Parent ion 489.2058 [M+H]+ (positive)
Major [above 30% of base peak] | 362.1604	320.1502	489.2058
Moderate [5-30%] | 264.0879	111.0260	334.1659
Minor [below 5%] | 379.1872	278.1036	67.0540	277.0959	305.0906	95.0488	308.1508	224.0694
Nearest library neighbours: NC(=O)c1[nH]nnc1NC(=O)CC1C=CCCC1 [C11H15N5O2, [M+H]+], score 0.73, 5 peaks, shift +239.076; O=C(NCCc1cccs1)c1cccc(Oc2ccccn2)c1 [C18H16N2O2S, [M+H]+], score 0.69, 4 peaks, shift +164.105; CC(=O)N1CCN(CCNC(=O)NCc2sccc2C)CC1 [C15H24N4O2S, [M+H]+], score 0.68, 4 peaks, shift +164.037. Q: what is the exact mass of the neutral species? 488.1994. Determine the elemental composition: C26H28N6O2S. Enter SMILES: s1cccc1CCNC(=O)CCc1nnc2c3cc(-c4ccc(OCCCC)cc4)nn3ccn12. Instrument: Orbitrap ID-X. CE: NCE 20/45/60 merged.
